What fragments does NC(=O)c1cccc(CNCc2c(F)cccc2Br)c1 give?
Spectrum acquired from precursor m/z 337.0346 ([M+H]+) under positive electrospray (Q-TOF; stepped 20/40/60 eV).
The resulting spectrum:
+++ above 30% of base peak: [134.061 [C8H8NO+] 186.956 [C7H5BrF+] 337.035 [C15H15BrFN2O+]]
++ 5-30%: [77.040 79.055 106.066 108.038 [C7H5F+]]
+ below 5%: [78.037 107.030 [C7H4F+] 116.050 149.072 [C8H9N2O+] 201.967 [C7H6BrFN+]]
CCS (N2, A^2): 168.3
